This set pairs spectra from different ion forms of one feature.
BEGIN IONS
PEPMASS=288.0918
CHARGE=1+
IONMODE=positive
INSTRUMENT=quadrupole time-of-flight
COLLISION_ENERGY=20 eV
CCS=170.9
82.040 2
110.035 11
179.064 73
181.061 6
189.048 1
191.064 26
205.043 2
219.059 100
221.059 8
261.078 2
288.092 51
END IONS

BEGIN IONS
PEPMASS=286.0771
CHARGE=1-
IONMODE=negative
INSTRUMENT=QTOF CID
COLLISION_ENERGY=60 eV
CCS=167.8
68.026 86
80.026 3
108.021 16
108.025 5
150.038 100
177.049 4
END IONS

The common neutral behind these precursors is 287.0845 from 288.0918 as [M+H]+; 287.0844 from 286.0771 as [M-H]-.
What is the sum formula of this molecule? C13H13N5OS. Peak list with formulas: from the [M-H]- precursor, 177.049 C9H9N2S-; 150.038 C8H8NS-; 108.021 C4H2N3O-; 68.026 C2H2N3-. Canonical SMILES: Cc1cc(C)c2nc(NC(=O)Cn3cncn3)sc2c1.
